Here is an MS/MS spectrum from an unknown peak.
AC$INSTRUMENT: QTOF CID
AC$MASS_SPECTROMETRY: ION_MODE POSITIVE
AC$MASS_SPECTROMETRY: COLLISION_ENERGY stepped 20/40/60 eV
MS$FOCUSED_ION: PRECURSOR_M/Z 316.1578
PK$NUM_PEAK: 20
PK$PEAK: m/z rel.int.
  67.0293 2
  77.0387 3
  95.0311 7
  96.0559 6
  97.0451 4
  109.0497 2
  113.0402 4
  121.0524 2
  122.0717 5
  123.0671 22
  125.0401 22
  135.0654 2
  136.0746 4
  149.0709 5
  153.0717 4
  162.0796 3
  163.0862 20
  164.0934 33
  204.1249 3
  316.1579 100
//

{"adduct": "[M+H]+", "formula": "C16H18FN5O", "smiles": "CCc1cc(NC(C)COc2cccc(F)c2)n2ncnc2n1"}
